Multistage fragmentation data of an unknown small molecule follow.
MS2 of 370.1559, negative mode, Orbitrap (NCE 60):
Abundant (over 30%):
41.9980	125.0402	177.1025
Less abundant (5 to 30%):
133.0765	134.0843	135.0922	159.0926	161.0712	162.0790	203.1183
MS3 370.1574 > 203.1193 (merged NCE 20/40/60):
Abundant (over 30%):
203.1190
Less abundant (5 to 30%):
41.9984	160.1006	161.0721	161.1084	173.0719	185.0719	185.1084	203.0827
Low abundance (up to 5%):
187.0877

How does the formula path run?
C20H21FN3O3- -(C8H6FNO2)-> C12H15N2O-
Q: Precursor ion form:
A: [M-H]-
Q: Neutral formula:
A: C20H22FN3O3
Q: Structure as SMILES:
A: CC(=O)Nc1c(C)cc(NC(=O)NC2COc3ccc(F)cc3C2)cc1C
Q: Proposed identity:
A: N-(4-{[(6-fluoro-3,4-dihydro-2H-1-benzopyran-3-yl)carbamoyl]amino}-2,6-dimethylphenyl)acetamide
